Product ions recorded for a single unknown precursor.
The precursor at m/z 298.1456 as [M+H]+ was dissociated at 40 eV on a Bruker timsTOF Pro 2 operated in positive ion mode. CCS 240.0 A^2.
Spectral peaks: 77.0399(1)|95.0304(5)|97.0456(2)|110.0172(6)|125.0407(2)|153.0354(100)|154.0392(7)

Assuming [M+H]+, subtracting the adduct gives 298.1456 - 1.0073 = 297.1383 Da for the neutral.
25 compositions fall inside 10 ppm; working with C15H20FNO4 (+2.3 ppm; RDBE 6).
Breaking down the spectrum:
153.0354 C8H6FO2+, loss of C7H15NO2
110.0172 C6H3FO+, loss of C9H18NO3
95.0304 C6H4F+, loss of C9H17NO4
Answer: C15H20FNO4, c1(C(=O)N(CC(=O)O)CC(C)(C)C)ccc(OC)cc1F
